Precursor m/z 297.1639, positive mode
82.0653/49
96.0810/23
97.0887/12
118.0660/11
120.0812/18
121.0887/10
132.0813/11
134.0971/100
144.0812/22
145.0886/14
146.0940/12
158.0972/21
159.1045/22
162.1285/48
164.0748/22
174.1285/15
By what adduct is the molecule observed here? [M+H]+. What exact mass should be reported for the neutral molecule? 296.1558. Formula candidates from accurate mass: C12H25FN2O3S (-1.2 ppm), C15H24N2O2S (+2.6 ppm), C10H25ClN6S (+5.5 ppm), C12H22F2N2O4 (+6.3 ppm), C17H22F2O2 (-7.3 ppm); 22 CHNOPSFCl formulas within 10 ppm. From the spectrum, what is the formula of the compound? C15H24N2O2S. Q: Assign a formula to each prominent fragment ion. 164.0748 C6H14NO2S+, 162.1285 C11H16N+, 159.1045 C11H13N+, 158.0972 C11H12N+, 144.0812 C10H10N+, 134.0971 C9H12N+, 96.0810 C6H10N+, 82.0653 C5H8N+. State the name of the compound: 3-ethyl-4-(2-methanesulfonylethyl)-1-methyl-2,3,4,5-tetrahydro-1H-1,4-benzodiazepine. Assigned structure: c12ccccc1CN(CCS(C)(=O)=O)C(CC)CN2C. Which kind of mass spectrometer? Bruker timsTOF Pro 2. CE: 40 eV. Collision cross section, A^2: 162.3.
